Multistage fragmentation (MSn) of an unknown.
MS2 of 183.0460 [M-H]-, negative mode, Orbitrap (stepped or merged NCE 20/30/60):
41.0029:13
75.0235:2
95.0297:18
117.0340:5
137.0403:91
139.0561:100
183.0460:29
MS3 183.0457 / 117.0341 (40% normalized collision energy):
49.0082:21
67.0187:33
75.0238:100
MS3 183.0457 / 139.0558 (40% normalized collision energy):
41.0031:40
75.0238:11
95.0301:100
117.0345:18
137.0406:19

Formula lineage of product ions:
C9H8FO3-, minus CH3FO2 gives C8H5O-
C9H8FO3-, minus CO2 gives C8H8FO-
FORMULA: C9H9FO3
SMILES: CC(O)(C(=O)O)c1ccc(F)cc1
